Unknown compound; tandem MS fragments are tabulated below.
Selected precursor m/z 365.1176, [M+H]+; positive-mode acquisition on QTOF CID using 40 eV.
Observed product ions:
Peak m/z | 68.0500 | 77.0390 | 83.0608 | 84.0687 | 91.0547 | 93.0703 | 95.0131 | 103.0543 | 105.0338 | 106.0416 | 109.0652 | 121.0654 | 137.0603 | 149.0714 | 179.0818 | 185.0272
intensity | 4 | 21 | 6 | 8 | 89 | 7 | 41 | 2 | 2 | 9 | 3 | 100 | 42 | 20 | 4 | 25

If [M+H]+ is correct, the neutral compound is 365.1176 - 1.0073 = 364.1103 Da.
Within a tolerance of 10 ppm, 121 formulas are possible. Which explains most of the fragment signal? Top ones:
C18H16N6OS -0.8 ppm, 100%
C10H20N8O3S2 +0.9 ppm, 100%
C17H20N2O5S +2.8 ppm, 100%
No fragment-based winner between C17H20N2O5S and C18H16N6OS; C17H20N2O5S is assigned (+2.8 ppm, RDBE 9).
My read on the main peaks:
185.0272 C8H9O3S+, loss of C9H12N2O2
149.0714 C8H9N2O+, loss of C9H12O4S
137.0603 C8H9O2+, loss of C9H12N2O3S
121.0654 C8H9O+, loss of C9H12N2O4S
95.0131 C5H3O2+, loss of C12H18N2O3S
91.0547 C7H7+, loss of C10H14N2O5S
77.0390 C6H5+, loss of C11H16N2O5S; phenyl
Pieces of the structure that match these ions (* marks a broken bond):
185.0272 *S(=O)(=O)c1ccc(OC)c(C)c1
121.0654 *c1ccc(OC)c(C)c1
95.0131 *C(=O)c1ccco1
91.0547 *c1ccc(*)c(C)c1
Best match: 1-(furan-2-carbonyl)-4-(4-methoxy-3-methylbenzenesulfonyl)piperazine (C17H20N2O5S), SMILES o1cccc1C(=O)N1CCN(S(=O)(=O)c2ccc(OC)c(C)c2)CC1
